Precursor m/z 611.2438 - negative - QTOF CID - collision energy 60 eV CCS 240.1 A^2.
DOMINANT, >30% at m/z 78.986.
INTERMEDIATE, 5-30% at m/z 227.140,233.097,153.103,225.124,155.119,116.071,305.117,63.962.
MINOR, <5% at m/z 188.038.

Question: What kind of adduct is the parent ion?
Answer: [2M-H]-
Question: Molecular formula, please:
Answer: C12H22N2O5S
Question: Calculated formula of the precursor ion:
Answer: C24H43N4O10S2-
Question: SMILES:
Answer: CCN(CCC(=O)O)C(=O)C1CCCCN1S(C)(=O)=O
Question: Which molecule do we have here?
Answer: 3-[N-ethyl-1-(1-methanesulfonylpiperidin-2-yl)formamido]propanoic acid
